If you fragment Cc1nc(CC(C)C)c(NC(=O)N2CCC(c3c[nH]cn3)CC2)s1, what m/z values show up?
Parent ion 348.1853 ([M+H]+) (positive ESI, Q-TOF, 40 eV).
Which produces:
125.0177:2[C5H5N2S+] 126.0252:2[C5H6N2S+] 135.0926:5[C8H11N2+] 150.1034:6[C8H12N3+] 152.1191:30[C8H14N3+] 154.0205:8 197.0748:100[C9H13N2OS+]
